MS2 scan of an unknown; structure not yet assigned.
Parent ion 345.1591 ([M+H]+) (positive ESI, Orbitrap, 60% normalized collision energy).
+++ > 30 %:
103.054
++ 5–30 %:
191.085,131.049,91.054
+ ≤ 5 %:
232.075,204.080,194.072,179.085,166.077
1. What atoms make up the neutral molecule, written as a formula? C22H20N2O2
2. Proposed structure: NC(=O)c1ccccc1NC(=O)c1ccccc1CCc1ccccc1
